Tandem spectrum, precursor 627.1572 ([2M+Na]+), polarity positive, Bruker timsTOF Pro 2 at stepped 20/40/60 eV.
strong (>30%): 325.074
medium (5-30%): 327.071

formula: C14H14N4O2S
